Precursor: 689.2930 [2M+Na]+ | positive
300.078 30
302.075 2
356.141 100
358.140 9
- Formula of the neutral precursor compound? C17H23N3O2S
- Parent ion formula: C34H46N6NaO4S2+
- Assign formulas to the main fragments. 356.141 C17H23N3NaO2S+
- Instrument: Bruker timsTOF Pro 2
- Energy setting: stepped 20/40/60 eV
- Collision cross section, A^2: 251.3
